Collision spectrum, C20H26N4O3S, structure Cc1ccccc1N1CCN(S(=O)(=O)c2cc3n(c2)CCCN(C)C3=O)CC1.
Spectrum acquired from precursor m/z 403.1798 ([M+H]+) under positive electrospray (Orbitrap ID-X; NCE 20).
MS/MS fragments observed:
Minor (0-5%) at m/z 134.0963 [C9H12N+]	239.0846 [C11H15N2O2S+].
Intermediate (5-30%) at m/z 227.0482 [C9H11N2O3S+]	175.1228 [C11H15N2+]	176.1305 [C11H16N2+].
Dominant (30-100%) at m/z 403.1788 [C20H27N4O3S+].
